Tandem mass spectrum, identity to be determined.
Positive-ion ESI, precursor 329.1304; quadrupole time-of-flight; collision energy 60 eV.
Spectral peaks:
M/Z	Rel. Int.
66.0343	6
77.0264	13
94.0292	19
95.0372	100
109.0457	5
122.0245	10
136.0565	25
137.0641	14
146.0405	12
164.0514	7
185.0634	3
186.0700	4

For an [M+H]+ ion, the uncharged species has mass 329.1304 - 1.0073 = 328.1231 Da.
formula_candidates=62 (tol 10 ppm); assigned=C18H17FN2O3; error=+2.4 ppm; rdbe=11
Proposed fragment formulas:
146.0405 C9H5FN+, loss of C9H13NO3
137.0641 C8H8FN+, loss of C10H10NO3
136.0565 C8H7FN+, loss of C10H11NO3
94.0292 C5H4NO+, loss of C13H14FNO2
77.0264 C5H3N+, loss of C13H15FNO3
Annotation: O=C(c1ccnc(OC2CCOC2)c1)N1CCc2c(F)cccc21, C18H17FN2O3
